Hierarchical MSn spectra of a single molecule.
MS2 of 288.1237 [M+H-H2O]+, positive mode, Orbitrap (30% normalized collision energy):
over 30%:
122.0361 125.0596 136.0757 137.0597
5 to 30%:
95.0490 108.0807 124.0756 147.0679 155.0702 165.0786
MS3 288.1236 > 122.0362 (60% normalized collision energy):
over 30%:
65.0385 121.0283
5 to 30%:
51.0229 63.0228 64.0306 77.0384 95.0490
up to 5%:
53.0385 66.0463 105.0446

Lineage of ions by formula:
C16H18NO4+ -(C9H12NO2)-> C7H6O2+
Question: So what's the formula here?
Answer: C16H19NO5
Question: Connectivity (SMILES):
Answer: COc1ccccc1OCC(=O)NCC(C)(O)c1ccco1
